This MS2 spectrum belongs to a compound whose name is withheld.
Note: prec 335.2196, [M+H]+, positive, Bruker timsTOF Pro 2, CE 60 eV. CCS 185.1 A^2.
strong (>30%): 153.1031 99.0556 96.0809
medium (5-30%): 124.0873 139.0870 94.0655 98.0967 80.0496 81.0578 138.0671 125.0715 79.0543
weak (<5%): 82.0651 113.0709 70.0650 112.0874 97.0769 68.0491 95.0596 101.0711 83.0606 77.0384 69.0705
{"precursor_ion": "C16H27N6O2+", "formula": "C16H26N6O2", "smiles": "Cc1cc(NC(=O)CN2CCC(N3CCN(C)C3=O)CC2)n(C)n1"}
